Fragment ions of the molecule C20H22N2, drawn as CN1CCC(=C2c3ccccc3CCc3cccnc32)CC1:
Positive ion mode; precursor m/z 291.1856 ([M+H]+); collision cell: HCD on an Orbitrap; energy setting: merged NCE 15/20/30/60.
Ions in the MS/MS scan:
44.0494  17 (C2H6N+), 218.0962  17 (C16H12N+), 219.1041  5 (C16H13N+), 230.0961  3 (C17H12N+), 232.1117  16 (C17H14N+), 233.1196  41 (C17H15N+), 243.1039  3 (C18H13N+), 244.1117  23 (C18H14N+), 245.1195  32 (C18H15N+), 246.1272  5 (C18H16N+), 248.1428  94 (C18H18N+), 258.1272  4 (C19H16N+), 260.1427  46 (C19H18N+), 291.1850  100 (C20H23N2+)
